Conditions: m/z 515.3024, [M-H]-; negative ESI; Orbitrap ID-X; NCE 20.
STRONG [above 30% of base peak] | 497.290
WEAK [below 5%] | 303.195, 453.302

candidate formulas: C20H45FN6O6S (-1.7 ppm), C26H40F4N4O2 (+1.8 ppm), C30H44O7 (+1.9 ppm); 78 CHNOPSFCl formulas within 5 ppm
formula: C30H44O7
fragments: 497.290 C30H41O6-
class: Lipids and lipid-like molecules > Prenol lipids
groups: carboxylic acid, ketone, alcohol, steroid-type tetracycle
smiles: CC(CC(=O)CC(C)C1CC(=O)C2(C)C3=C(C(=O)CC12C)C1(C)CCC(O)C(C)(C)C1CC3O)C(=O)O
name: Ganoderic acid B
